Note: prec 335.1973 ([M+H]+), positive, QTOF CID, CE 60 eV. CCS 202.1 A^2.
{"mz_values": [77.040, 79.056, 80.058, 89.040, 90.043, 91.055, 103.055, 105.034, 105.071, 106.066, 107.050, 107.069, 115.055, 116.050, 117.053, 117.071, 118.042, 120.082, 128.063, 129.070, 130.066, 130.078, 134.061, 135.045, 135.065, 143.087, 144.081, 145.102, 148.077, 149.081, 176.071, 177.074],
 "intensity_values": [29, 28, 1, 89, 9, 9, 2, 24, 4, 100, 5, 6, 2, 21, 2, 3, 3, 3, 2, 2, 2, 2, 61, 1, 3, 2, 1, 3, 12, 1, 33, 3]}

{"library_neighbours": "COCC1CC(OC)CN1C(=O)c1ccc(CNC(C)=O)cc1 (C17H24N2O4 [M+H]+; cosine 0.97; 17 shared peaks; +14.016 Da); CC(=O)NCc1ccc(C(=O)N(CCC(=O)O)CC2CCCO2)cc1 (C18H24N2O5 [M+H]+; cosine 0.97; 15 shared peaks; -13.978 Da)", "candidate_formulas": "C19H22N6 (-1.7 ppm), C18H26N2O4 (+2.3 ppm), C13H24F2N6O2 (-8.5 ppm), C16H25F3N2O2 (+9.6 ppm); 28 CHNOPSFCl formulas within 10 ppm", "formula": "C18H26N2O4", "fragments": "176.071 C10H10NO2+; 134.061 C8H8NO+; 106.066 C7H8N+; 89.040 C7H5+; 77.040 C6H5+", "smiles": "COCC1CN(C(=O)c2ccc(CNC(C)=O)cc2)CC(C)(C)O1", "name": "N-({4-[6-(methoxymethyl)-2,2-dimethylmorpholine-4-carbonyl]phenyl}methyl)acetamide"}
